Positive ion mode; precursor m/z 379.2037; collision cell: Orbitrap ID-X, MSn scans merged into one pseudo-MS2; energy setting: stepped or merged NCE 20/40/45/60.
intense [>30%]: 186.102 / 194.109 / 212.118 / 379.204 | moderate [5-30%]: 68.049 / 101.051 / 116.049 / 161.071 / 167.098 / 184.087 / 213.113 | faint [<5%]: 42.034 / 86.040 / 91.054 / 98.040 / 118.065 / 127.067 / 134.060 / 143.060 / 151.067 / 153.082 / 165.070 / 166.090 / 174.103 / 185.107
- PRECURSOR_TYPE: [M+H]+
- Best-matching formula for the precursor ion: C21H24FN6+
- Elemental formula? C21H23FN6
- Top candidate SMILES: c1c(C#N)c(N2CCN(c3nc(C4CC4)nc(C)c3F)CC2)nc2c1CCC2
